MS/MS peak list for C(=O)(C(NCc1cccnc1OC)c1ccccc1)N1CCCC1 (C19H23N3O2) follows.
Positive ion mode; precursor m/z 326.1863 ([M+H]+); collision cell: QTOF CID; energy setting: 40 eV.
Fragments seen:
65.0394 22
92.0499 999 C6H6N+
94.0655 171 C6H8N+
122.0606 915 C7H8NO+
160.1126 229 C11H14N+
227.1173 21 C14H15N2O+
CCS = 176.6
